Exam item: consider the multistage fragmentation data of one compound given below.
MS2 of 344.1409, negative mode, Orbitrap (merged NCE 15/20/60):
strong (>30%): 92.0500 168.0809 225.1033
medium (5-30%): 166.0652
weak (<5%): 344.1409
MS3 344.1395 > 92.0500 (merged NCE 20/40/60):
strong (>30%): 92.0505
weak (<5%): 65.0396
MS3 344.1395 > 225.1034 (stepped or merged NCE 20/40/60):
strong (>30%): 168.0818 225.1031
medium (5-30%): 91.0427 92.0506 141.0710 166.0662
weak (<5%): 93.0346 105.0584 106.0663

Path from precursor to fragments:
C21H18N3O2- -(C15H12N2O2)-> C6H6N-
C21H18N3O2- -(C7H5NO)-> C14H13N2O-
Identify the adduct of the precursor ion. [M-H]-
Give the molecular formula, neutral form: C21H19N3O2
Proposed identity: 3-[(anilinocarbonyl)amino]-N-methyl-N-phenylbenzamide
Give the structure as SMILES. N(C(=O)Nc1cccc(C(=O)N(C)c2ccccc2)c1)c1ccccc1
